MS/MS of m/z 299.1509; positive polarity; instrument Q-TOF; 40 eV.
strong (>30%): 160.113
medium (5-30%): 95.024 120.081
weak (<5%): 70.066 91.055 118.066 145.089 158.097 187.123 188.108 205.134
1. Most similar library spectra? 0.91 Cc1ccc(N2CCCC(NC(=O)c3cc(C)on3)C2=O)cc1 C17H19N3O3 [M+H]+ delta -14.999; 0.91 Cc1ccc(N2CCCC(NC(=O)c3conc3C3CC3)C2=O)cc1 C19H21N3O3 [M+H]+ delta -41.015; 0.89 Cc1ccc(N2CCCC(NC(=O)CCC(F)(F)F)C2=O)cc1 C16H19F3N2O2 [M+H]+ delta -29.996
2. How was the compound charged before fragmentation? [M+H]+
3. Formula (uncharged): C16H18N4O2
4. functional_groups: amide, lactam, benzene ring, pyrazole
5. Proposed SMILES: Cc1ccc(N2CCCC(NC(=O)c3cc[nH]n3)C2=O)cc1
